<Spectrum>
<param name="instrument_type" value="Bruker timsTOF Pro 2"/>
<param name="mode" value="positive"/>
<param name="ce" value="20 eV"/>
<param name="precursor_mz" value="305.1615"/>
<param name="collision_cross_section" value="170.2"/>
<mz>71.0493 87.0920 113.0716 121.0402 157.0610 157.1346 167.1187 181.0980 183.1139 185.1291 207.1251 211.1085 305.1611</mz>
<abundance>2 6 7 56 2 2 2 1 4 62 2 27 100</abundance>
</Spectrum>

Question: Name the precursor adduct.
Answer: [M+H]+
Question: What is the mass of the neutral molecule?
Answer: 304.1535
Question: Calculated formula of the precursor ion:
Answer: C15H21N4O3+
Question: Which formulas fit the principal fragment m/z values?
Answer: 211.1085 C10H15N2O3+, 185.1291 C9H17N2O2+, 183.1139 C9H15N2O2+, 121.0402 C6H5N2O+, 113.0716 C5H9N2O+, 87.0920 C4H11N2+
Question: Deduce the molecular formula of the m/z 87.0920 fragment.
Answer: C4H11N2+
Question: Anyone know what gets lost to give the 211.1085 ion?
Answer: C5H6N2
Question: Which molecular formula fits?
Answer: C15H20N4O3
Question: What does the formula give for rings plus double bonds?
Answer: 8
Question: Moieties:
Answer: amide; urea; pyridine; piperazine
Question: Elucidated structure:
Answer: O=C(Nc1cccnc1)N1CCN(C(=O)C2CCCO2)CC1
